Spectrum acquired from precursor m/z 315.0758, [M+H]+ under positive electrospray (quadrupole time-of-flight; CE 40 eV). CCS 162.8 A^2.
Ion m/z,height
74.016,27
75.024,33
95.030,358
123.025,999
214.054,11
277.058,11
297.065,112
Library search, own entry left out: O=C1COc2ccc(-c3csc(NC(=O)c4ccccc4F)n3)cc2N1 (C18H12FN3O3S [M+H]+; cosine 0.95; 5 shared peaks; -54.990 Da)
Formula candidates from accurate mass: C10H20FN2O2PS2 (-0.8 ppm), C14H10F4N2O2 (+2.2 ppm), C11H11FN4O6 (+7.2 ppm); 75 CHNOPSFCl formulas within 10 ppm
Which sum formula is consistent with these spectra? C14H10F4N2O2
Annotate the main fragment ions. 297.065 C14H9F4N2O+, 123.025 C7H4FO+, 95.030 C6H4F+
Determine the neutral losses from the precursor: H2O (water) to 297.065
Structure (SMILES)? O=C(Nc1cccn(CC(F)(F)F)c1=O)c1ccc(F)cc1
Library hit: 4-fluoro-N-[2-oxo-1-(2,2,2-trifluoroethyl)-1,2-dihydropyridin-3-yl]benzamide
